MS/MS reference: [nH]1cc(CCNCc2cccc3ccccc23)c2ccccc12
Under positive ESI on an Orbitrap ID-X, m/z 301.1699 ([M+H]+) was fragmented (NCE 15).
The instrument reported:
Major [>30%]: 141.0699, 144.0807, 284.1440, 301.1704
Moderate [5-30%]: 170.0967
Minor [<5%]: 167.0854
